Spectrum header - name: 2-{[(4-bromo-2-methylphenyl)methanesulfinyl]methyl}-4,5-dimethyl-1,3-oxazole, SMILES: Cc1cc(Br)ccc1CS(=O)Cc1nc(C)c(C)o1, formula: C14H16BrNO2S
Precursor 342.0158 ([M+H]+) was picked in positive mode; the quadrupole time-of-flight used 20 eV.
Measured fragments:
342.015 8 [C14H17BrNO2S+] / 182.981 42 [C8H8Br+] / 159.036 3 [C6H9NO2S+] / 111.069 100 [C6H9NO+] / 110.060 44 [C6H8NO+]
